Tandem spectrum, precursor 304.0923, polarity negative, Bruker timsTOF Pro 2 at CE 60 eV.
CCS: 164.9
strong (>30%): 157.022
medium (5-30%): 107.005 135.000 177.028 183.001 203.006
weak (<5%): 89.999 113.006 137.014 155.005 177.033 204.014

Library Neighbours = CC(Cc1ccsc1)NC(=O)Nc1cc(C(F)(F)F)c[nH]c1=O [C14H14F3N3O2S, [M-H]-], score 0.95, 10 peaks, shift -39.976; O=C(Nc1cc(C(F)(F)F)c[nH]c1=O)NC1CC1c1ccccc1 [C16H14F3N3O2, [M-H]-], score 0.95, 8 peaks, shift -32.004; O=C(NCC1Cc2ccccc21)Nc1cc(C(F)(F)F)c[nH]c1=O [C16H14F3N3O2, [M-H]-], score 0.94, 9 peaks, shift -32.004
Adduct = [M-H]-
Candidate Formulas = C12H14F3N3O3 (+2.8 ppm), C11H19ClF3NO3 (-3.2 ppm), C8H13F2N9S (+4.3 ppm); 43 CHNOPSFCl formulas within 10 ppm
Formula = C12H14F3N3O3
Precursor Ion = C12H13F3N3O3-
Rdbe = 6
Smiles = O=C(NCC1CCOC1)Nc1cc(C(F)(F)F)c[nH]c1=O
